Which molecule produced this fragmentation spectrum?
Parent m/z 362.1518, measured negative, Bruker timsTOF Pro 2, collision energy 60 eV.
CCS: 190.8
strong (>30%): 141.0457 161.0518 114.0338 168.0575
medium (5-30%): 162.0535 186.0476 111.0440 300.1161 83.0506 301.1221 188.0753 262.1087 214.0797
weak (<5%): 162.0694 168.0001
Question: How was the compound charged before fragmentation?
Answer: [M+HCOO]-
Question: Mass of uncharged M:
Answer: 317.1540
Question: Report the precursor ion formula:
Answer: C18H21FN3O4-
Question: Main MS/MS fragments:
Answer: 161.0518 C9H6FN2-; 141.0457 C9H5N2-; 114.0338 C8H4N-
Question: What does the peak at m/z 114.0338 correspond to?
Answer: C8H4N-
Question: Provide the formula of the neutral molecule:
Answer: C17H20FN3O2
Question: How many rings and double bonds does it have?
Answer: 9
Question: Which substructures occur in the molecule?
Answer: amide; alcohol; benzene ring; pyrazole; aryl fluoride
Question: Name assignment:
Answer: N-[(1R)-1-[3-fluoro-4-(1H-pyrazol-1-yl)phenyl]ethyl]-3-hydroxy-3-methylcyclobutane-1-carboxamide
Question: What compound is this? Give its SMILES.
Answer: C(C)(NC(=O)C1CC(C)(O)C1)c1ccc(-n2cccn2)c(F)c1
